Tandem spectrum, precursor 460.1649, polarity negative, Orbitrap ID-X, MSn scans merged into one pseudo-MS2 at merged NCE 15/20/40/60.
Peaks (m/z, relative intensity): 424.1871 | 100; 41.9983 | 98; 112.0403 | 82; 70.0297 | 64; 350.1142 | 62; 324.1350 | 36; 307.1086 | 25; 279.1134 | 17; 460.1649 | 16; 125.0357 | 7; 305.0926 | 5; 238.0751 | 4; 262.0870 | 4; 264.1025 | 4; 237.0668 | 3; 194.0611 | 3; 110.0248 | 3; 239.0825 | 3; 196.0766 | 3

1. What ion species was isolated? [M+Cl]-
2. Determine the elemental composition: C23H27N3O5
3. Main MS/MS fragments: 424.1871 C23H26N3O5-, 350.1142 C19H16N3O4-, 324.1350 C18H18N3O3-, 307.1086 C18H15N2O3-, 279.1134 C17H15N2O2-, 112.0403 C5H6NO2-, 70.0297 C3H4NO-, 41.9983 CNO-
4. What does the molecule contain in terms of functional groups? lactam; imide; carbamate; benzene ring; alkyne
5. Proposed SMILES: CC(C)(C)OC(=O)NCCCC#Cc1cccc2c1CN(C1CCC(=O)NC1=O)C2=O
